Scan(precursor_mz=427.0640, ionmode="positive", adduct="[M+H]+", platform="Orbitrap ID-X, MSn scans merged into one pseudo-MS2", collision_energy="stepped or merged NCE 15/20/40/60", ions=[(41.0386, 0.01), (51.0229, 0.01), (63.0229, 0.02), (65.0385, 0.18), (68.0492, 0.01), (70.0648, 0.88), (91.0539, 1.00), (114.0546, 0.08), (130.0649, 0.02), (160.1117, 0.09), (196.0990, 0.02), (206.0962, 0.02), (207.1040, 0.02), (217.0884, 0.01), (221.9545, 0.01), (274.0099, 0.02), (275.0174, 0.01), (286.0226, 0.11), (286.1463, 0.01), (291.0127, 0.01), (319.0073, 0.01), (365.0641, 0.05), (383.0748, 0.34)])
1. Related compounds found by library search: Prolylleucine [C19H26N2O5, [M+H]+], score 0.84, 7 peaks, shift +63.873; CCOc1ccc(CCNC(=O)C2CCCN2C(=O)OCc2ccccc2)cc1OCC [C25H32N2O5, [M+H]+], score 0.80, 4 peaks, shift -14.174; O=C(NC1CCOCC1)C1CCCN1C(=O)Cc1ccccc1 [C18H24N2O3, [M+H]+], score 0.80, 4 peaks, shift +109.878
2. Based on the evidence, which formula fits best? C21H19BrN2O3
3. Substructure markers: 91.0539 = benzyl/tropylium; 70.0648 = pyrrolinium (proline/pyrrolidine immonium)
4. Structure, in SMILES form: O=C(c1c[nH]c2ccc(Br)cc12)C1CCCN1C(=O)OCc1ccccc1
